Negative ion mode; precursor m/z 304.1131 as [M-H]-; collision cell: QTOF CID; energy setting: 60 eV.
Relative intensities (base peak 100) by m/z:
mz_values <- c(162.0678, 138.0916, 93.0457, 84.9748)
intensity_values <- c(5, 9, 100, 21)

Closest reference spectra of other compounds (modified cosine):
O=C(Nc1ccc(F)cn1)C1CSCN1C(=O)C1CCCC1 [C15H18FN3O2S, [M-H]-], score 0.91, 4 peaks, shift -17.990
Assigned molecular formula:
C15H19N3O2S
What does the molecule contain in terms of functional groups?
amide; thioether; pyridine
Annotation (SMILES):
C1CCC(C(=O)N2CSCC2C(=O)Nc2ccccn2)C1
